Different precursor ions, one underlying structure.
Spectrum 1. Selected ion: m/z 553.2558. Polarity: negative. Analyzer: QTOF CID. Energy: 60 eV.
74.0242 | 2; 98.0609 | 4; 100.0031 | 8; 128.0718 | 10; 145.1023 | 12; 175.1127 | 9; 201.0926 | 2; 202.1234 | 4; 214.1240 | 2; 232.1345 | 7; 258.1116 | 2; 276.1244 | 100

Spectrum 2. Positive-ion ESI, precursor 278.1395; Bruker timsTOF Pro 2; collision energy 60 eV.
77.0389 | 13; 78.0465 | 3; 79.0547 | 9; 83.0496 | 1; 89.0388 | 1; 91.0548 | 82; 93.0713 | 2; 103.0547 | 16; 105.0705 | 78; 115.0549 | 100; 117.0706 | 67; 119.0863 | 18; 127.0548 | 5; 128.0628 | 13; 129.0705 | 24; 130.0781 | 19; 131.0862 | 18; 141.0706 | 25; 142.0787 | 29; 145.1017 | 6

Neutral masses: 277.1315 from 553.2558 as [2M-H]-; 277.1322 from 278.1395 as [M+H]+.
1. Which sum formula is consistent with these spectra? C15H19NO4
2. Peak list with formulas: from the [2M-H]- precursor, 276.1244 C15H18NO4-, 175.1127 C12H15O-, 145.1023 C11H13-, 128.0718 C6H10NO2-, 100.0031 C3H2NO3-
3. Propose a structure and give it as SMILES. C(NC(=O)C1(c2ccccc2C)CCOCC1)C(=O)O
